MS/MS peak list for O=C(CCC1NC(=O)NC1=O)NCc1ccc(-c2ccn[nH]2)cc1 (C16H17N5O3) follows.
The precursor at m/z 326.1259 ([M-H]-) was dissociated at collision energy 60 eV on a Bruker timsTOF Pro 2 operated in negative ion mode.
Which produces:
# + (below 5%)
169.0797
# ++ (5-30%)
170.0749, 170.0691, 127.0491, 82.0294
# +++ (above 30% of base peak)
143.0605, 111.0188, 99.0199
CCS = 168.6
